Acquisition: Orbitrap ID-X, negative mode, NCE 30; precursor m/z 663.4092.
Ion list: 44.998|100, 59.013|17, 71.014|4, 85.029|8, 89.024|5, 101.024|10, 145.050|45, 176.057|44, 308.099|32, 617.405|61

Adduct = [M+HCOO]-
Formula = C36H58O8
Smiles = CC1OC(OC2CCC3(C)C(CCC4(C)C3C=CC3=C5CC(C)(C)CCC5(CO)C(O)CC34C)C2(C)CO)C(O)C(O)C1O
Name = Prosapogenin D
Main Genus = Bupleurum
